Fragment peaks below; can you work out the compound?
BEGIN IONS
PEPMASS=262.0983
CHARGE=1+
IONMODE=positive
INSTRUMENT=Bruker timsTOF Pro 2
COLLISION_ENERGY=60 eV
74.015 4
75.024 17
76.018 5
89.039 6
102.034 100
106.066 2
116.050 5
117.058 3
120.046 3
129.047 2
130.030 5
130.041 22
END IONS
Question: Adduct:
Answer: [M+H]+
Question: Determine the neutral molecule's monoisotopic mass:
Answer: 261.0902
Question: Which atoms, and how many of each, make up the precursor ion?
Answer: C16H12N3O+
Question: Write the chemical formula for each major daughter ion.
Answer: 102.034 C7H4N+; 89.039 C7H5+; 75.024 C6H3+
Question: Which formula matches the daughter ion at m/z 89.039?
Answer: C7H5+
Question: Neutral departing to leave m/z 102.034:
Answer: C9H8N2O
Question: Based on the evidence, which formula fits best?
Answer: C16H11N3O
Question: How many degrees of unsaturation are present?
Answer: 13
Question: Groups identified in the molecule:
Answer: amide; nitrile; benzene ring; indole
Question: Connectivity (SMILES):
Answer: N#Cc1ccc(C(=O)Nc2ccc3[nH]ccc3c2)cc1
